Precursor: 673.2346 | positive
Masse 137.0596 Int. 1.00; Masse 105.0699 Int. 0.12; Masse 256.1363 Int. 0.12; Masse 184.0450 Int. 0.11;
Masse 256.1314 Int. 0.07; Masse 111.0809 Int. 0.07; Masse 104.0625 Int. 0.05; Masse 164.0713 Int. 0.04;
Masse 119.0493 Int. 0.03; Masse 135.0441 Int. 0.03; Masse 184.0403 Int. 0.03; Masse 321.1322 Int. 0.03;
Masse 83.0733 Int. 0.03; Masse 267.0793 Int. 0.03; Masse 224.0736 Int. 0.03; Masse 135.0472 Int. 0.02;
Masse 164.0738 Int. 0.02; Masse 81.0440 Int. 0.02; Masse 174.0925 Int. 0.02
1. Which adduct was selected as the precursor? [2M+H]+
2. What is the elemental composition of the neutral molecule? C16H20N2O4S
3. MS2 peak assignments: 164.0713 C9H10NO2+; 137.0596 C8H9O2+; 135.0441 C8H7O2+; 119.0493 C8H7O+; 111.0809 C7H11O+; 105.0699 C8H9+; 104.0625 C8H8+
4. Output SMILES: Cc1oc(C)c(C(=O)NCc2ccc(CS(N)(=O)=O)cc2)c1C
5. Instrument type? Bruker timsTOF Pro 2
6. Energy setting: 60 eV
7. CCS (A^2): 247.7
